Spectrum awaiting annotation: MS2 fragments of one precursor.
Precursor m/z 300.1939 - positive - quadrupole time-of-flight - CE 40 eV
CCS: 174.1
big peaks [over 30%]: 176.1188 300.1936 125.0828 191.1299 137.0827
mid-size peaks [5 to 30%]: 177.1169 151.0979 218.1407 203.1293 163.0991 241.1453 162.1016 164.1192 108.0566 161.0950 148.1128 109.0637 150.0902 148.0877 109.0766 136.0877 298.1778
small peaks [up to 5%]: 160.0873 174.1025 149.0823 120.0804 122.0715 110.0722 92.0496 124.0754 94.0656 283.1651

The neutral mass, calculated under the [M+H]+ assumption, is 300.1939 - 1.0073 = 299.1866 Da.
Considering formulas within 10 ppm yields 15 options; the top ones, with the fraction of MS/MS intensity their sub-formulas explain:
C12H22FN7O -1.2 ppm, 91%
C15H21N7 +2.6 ppm, 93%
C12H25N7S -8.7 ppm, 87%
best_formula=C15H21N7 ppm_error=+2.6 rdbe=9
Key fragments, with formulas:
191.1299 C10H15N4+, loss of C5H7N3
176.1188 C10H14N3+, loss of C5H8N4
151.0979 C7H11N4+, loss of C8H11N3
137.0827 C6H9N4+, loss of C9H13N3
125.0828 C5H9N4+, loss of C10H13N3
Compound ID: 4-[3-(5-cyclopropyl-1H-1,2,4-triazol-3-yl)piperidin-1-yl]-6-methylpyrimidin-2-amine; molecular formula C15H21N7; SMILES Cc1cc(N2CCCC(c3n[nH]c(C4CC4)n3)C2)nc(N)n1
